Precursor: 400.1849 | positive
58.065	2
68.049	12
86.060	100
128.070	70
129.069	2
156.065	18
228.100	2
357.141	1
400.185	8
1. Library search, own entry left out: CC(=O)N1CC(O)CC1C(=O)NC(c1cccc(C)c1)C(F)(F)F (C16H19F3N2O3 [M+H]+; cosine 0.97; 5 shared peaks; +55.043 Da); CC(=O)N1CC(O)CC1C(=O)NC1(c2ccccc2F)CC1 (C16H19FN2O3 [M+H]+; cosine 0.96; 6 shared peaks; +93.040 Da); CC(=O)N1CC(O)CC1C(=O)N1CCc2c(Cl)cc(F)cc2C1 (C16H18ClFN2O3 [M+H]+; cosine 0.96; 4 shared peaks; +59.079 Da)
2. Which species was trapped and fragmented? [M+H]+
3. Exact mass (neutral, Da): 399.1770
4. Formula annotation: C19H24F3N3O3
5. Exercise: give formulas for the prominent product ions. 156.065 C7H10NO3+, 128.070 C6H10NO2+, 86.060 C4H8NO+
6. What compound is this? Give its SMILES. CC(=O)N1CC(O)CC1C(=O)NC1CN(CC(F)(F)F)CC1c1ccccc1
7. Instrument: Orbitrap ID-X
8. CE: stepped or merged NCE 20/30/60
